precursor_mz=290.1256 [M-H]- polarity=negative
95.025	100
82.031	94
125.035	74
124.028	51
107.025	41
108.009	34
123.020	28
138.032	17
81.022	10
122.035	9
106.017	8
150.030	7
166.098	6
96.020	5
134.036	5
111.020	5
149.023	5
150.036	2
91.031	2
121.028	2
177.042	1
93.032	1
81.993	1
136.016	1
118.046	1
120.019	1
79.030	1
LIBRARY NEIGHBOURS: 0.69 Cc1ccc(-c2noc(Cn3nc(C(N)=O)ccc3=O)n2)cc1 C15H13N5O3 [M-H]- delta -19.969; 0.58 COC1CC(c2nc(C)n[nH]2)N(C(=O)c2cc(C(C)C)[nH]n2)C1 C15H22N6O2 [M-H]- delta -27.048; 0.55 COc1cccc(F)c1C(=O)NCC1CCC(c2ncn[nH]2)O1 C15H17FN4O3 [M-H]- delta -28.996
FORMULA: C13H17N5O3
PRECURSOR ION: C13H16N5O3-
GROUPS: amide
SMILES: CC(C)CCc1noc(Cn2nc(C(N)=O)ccc2=O)n1
NAME: 1-{[3-(3-methylbutyl)-1,2,4-oxadiazol-5-yl]methyl}-6-oxo-1,6-dihydropyridazine-3-carboxamide
INSTRUMENT: Bruker timsTOF Pro 2
COLLISION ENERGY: 40 eV
CCS: 169.6
